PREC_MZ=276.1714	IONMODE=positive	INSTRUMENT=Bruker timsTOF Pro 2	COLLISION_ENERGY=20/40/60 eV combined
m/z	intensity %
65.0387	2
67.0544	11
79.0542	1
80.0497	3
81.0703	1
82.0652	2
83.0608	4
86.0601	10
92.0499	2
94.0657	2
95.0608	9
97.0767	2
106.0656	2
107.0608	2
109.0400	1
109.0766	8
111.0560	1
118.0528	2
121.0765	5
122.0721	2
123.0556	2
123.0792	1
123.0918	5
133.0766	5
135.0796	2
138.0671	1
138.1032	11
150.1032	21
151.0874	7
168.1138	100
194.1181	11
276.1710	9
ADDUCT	[M+H]+
FORMULA	C15H21N3O2
SMILES	Cn1cc(C2OCCC2NC(=O)CC2C=CCC2)cn1
